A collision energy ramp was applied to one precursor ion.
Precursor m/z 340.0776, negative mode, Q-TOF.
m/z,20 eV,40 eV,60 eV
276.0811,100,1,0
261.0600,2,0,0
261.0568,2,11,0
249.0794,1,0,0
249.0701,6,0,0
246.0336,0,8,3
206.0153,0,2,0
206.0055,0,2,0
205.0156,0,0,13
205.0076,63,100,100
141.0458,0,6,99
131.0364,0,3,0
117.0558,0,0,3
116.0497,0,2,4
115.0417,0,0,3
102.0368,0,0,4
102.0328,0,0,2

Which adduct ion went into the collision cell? [M-H]-
Which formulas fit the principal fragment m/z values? 276.0811 C13H14N3O2S-
Which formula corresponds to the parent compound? C14H16FN3O4S
Structure, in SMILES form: CC(C)c1nn(C)cc1NS(=O)(=O)c1cccc(C(=O)O)c1F
